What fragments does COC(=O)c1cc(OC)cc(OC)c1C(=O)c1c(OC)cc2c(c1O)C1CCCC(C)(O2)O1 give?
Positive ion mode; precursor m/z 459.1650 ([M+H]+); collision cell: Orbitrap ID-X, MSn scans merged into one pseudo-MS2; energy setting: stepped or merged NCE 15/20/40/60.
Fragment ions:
223.0604 | 100 "C11H11O5+"
195.0654 | 10 "C10H11O4+"
193.0498 | 5 "C10H9O4+"
180.0420 | 14 "C9H8O4+"
165.0549 | 4 "C9H9O3+"
165.0185 | 3 "C8H5O4+"
164.0470 | 3 "C9H8O3+"
155.0340 | 2
152.0469 | 9 "C8H8O3+"
150.0313 | 12 "C8H6O3+"
137.0234 | 14 "C7H5O3+"
135.0442 | 4 "C8H7O2+"
122.0363 | 12 "C7H6O2+"
106.0414 | 2 "C7H6O+"
96.0570 | 3 "C6H8O+"
77.0386 | 2 "C6H5+"
